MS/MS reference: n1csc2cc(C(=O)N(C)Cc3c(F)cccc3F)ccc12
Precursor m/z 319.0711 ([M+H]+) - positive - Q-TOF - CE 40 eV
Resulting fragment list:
strong (>30%): 127.036 [C7H5F2+]
medium (5-30%): 162.001 [C8H4NOS+]
weak (<5%): 134.007 175.033
Ion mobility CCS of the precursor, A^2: 168.4
